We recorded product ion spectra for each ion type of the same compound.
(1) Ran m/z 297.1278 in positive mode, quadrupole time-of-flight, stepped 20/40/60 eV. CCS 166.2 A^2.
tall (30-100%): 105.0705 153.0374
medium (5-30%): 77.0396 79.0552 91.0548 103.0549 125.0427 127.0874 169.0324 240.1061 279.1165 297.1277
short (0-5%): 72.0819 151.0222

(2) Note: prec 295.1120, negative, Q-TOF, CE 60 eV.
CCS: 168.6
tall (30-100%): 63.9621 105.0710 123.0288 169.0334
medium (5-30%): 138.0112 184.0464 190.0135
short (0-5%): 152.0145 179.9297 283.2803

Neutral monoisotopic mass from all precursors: 296.1205 from 297.1278 as [M+H]+; 296.1193 from 295.1120 as [M-H]-.
Proposed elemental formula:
C14H20N2O3S
Which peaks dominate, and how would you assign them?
from the [M+H]+ precursor, 153.0374 C8H9OS+; 105.0705 C8H9+; 91.0548 C7H7+; 79.0552 C6H7+; 77.0396 C6H5+
SMILES:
Cc1ccc(C)c(S(=O)(=O)NC2C(=O)NCC2(C)C)c1
